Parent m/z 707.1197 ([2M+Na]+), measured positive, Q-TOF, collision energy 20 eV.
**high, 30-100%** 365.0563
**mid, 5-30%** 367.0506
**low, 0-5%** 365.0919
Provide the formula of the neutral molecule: C14H16Cl2N4O2.
